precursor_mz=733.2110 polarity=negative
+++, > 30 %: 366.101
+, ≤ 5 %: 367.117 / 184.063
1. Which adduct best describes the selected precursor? [2M-H]-
2. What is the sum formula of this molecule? C17H21NO6S
3. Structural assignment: O=C(O)C1CN(C(=O)CCS(=O)(=O)c2ccc3c(c2)CCC3)CCO1
4. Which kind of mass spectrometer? Bruker timsTOF Pro 2
5. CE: 20 eV
6. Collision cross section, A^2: 247.6
